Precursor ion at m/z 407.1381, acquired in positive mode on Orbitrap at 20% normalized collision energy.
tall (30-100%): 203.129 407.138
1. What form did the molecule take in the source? [M+H]+
2. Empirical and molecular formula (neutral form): C21H19ClN6O
3. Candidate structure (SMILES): O=C(c1cc(-c2ccc(Cl)cc2)n[nH]1)N1CCCC(c2nnc3ccccn23)C1
